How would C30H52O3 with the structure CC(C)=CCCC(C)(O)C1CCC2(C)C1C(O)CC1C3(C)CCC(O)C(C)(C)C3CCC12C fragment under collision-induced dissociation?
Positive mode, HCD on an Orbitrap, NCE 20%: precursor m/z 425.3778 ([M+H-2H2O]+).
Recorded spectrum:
#MZ	Relative intensity	Annotation
95.085	11	C7H11+
109.101	20	C8H13+
123.117	18	C9H15+
147.117	9	C11H15+
163.148	8	C12H19+
189.164	8	C14H21+
203.179	18	C15H23+
207.174	18	C14H23O+
217.195	24	C16H25+
271.242	10	C20H31+
407.367	23	C30H47+
425.378	100	C30H49O+
